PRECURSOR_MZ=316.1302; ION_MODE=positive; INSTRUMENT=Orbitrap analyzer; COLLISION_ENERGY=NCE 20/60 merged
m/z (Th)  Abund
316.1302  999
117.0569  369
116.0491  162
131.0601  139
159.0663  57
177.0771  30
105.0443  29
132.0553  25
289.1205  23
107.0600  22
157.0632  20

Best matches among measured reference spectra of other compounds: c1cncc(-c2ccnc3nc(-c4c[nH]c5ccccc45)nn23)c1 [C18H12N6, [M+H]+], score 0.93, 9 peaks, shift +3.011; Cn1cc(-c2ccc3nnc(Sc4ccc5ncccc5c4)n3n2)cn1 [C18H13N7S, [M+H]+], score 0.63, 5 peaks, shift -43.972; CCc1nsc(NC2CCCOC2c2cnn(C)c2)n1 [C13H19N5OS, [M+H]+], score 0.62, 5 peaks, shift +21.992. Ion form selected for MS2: [M+H]+. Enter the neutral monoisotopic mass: 315.1232. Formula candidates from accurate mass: C17H13N7 (-1.0 ppm), C19H16F3N (-1.8 ppm), C13H24ClF2NOS (-1.9 ppm), C8H22ClN7O2S (-4.8 ppm); 20 CHNOPSFCl formulas within 5 ppm. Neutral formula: C17H13N7. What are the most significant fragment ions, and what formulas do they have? 117.0569 C8H7N+; 116.0491 C8H6N+. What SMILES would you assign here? Cn1nccc1-c1ccnc2nc(-c3c[nH]c4ccccc34)nn12. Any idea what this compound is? 2-(1H-indol-3-yl)-7-(1-methyl-1H-pyrazol-5-yl)[1,2,4]triazolo[1,5-a]pyrimidine.
